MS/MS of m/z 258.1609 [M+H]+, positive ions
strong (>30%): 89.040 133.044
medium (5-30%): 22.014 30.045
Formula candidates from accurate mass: C12H20FN3O2 (-1.3 ppm), C15H19N3O (+3.2 ppm), C13H24NO2P (-3.3 ppm), C14H24ClNO (-4.0 ppm); 9 CHNOPSFCl formulas within 10 ppm. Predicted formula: C15H19N3O. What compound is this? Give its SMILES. CC1NC(=O)C(C)N(Cc2ccc(C#N)cc2)C1C. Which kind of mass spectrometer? Bruker timsTOF Pro 2. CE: 60 eV. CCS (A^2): 165.8.
